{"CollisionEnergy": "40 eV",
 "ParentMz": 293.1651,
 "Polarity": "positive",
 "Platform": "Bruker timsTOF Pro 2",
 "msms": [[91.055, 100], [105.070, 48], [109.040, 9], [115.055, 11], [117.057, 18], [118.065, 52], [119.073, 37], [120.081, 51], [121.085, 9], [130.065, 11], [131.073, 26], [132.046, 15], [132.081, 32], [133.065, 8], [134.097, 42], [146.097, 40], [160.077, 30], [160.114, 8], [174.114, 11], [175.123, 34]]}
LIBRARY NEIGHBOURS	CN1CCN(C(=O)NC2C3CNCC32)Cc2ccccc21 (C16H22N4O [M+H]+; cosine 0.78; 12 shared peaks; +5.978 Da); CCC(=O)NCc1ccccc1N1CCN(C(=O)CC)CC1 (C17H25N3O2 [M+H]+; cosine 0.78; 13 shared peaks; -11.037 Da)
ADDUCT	[M+H-NH3]+
FORMULA	C19H23N3O
FRAGMENTS	120.081 C8H10N+, 118.065 C8H8N+, 91.055 C7H7+
SMILES	c1cccc(C)c1N1CCN(C(=O)C(N)c2ccccc2)CC1
